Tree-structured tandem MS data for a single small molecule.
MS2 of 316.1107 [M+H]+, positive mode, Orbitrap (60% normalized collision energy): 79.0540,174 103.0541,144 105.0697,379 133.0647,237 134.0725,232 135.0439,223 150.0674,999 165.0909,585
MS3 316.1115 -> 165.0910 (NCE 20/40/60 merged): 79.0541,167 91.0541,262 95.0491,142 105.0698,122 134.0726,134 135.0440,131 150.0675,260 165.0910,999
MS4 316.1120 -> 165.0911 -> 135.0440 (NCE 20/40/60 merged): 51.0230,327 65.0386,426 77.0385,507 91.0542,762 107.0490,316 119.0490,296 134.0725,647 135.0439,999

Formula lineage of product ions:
C16H18N3O2S+ -(C6H5N3S)-> C10H13O2+ -(C2H6)-> C8H7O2+
Chemical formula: C16H17N3O2S. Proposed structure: COc1ccc(CCNc2ncnc3sccc23)cc1OC. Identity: N-[2-(3,4-dimethoxyphenyl)ethyl]thieno[2,3-d]pyrimidin-4-amine.
